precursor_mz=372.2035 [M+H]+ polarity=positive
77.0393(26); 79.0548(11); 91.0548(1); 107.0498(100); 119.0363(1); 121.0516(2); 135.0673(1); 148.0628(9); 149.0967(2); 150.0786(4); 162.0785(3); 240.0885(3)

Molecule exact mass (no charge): 371.1957
So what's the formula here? C19H25N5O3
Are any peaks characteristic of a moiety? 77.0393 = phenyl
Write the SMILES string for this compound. CC(C)Oc1cccc(CN(C)c2ncnc3c2ncn3C(CO)CO)c1
MS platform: Bruker timsTOF Pro 2
CE: 60 eV
Collision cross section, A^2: 194.7
